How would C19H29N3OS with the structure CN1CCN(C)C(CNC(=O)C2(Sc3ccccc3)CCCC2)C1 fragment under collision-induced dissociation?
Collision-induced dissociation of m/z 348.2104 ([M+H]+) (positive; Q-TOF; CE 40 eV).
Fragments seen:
MZ: 113.1079 177.0737 127.1234 70.0653 238.1925 239.1989 84.0811 96.0808 348.2115 67.0545 195.1494 112.0997
norm. int.: 100 21 19 14 10 8 7 6 4 4 4 3
